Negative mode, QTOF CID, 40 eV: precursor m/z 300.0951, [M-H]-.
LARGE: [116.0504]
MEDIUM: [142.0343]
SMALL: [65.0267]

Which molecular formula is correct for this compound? C16H13F2N3O
Exercise: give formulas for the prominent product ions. 142.0343 C6H4F2N2-, 116.0504 C8H6N-
RDBE: 11
Any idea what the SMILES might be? CC(=O)Nc1cc(F)c(F)cc1NCc1ccc(C#N)cc1
Chemical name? N-(2-{[(4-cyanophenyl)methyl]amino}-4,5-difluorophenyl)acetamide
